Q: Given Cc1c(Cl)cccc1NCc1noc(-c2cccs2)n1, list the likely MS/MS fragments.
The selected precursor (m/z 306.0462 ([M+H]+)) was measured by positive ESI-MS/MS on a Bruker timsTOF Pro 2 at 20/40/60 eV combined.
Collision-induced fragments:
LARGE (> 30 %)	110.9905 154.0423 [C8H9ClN+] 160.0877 [C9H10N3+] 270.0700 [C14H12N3OS+] 271.0780 [C14H13N3OS+]
MEDIUM (5–30 %)	89.0393 [C7H5+] 91.0549 [C7H7+] 116.0502 [C8H6N+] 125.0159 [C7H6Cl+] 133.0767 143.0609 144.0682 227.0644 306.0470 [C14H13ClN3OS+]
